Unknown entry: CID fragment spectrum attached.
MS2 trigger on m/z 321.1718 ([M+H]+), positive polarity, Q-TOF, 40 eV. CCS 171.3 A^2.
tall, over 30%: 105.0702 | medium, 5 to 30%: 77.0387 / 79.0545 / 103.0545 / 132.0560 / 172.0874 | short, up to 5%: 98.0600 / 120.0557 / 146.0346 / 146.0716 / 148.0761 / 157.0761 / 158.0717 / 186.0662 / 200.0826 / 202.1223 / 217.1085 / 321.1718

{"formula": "C19H20N4O", "smiles": "N#Cc1cccnc1NCC1CC(=O)N(CCc2ccccc2)C1", "name": "2-({[5-oxo-1-(2-phenylethyl)pyrrolidin-3-yl]methyl}amino)pyridine-3-carbonitrile"}
